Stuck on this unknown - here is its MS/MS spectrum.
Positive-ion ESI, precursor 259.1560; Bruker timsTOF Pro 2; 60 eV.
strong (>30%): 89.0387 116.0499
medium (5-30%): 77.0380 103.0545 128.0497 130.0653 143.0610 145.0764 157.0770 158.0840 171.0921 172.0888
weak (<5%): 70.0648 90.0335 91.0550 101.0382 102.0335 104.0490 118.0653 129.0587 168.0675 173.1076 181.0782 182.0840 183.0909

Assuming [M+H]+, subtracting the adduct gives 259.1560 - 1.0073 = 258.1487 Da for the neutral.
formula_candidates=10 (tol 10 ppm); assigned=C14H18N4O; error=+2.6 ppm; rdbe=8
Going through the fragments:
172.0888 C10H10N3+, loss of C4H9NO
171.0921 C11H11N2+, loss of C3H8N2O
158.0840 C10H10N2+, loss of C4H9N2O
145.0764 C9H9N2+, loss of C5H10N2O
143.0610 C9H7N2+, loss of C5H12N2O
128.0497 C9H6N+, loss of C5H13N3O
77.0380 C6H5+, loss of C8H14N4O; phenyl
For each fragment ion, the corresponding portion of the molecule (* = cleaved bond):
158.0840 *Cc1nc(C)c2ccccc2n1
145.0764 *c1nc(C)c2ccccc2n1
143.0610 *c1nc(C)c2ccccc2n1
Conclusion: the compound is Cc1nc(CN(C)C(C)C(N)=O)nc2ccccc12, formula C14H18N4O.
Isomeric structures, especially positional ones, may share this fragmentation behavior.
